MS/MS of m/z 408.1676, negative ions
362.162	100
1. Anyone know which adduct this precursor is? [M+HCOO]-
2. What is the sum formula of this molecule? C20H21N5O2
3. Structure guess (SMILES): CC(C)(C)c1cc(C(=O)Nc2cccc(C(=O)Nc3ccncc3)c2)n[nH]1
4. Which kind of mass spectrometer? Orbitrap ID-X
5. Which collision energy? NCE 15
